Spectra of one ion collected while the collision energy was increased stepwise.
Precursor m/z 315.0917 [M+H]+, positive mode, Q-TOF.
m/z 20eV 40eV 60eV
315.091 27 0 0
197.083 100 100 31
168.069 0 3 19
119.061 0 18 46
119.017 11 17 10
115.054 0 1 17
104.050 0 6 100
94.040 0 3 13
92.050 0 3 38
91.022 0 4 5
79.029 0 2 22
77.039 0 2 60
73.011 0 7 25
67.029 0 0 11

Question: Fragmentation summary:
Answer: 197.083 C11H9N4+, 119.017 C4H7O2S+, 77.039 C6H5+, 73.011 C3H5S+
Question: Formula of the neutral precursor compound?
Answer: C15H14N4O2S
Question: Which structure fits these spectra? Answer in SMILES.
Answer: CC(CSc1ccc2nnc(-c3ccccc3)n2n1)C(=O)O
